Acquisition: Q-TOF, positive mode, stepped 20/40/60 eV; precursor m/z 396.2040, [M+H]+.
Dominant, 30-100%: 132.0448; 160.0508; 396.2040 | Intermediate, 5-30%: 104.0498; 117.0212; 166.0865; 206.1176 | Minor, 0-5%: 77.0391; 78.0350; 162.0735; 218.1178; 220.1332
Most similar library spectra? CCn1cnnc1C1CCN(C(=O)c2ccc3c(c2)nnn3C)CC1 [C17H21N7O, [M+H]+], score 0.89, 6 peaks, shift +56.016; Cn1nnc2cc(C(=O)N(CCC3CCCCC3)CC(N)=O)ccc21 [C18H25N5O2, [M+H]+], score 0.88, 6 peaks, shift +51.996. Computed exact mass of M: 395.1957. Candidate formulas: C21H25N5O3 (+2.5 ppm), C21H25F4N3 (-4.4 ppm), C18H29N5O3S (-6.0 ppm), C15H30ClN5O5 (+8.0 ppm), C15H30FN5O4S (-8.9 ppm); 62 CHNOPSFCl formulas within 10 ppm. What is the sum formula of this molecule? C21H25N5O3. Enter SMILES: COc1cc(OC)cc(N2CCC(CNC(=O)c3ccc4c(c3)nnn4C)C2)c1.
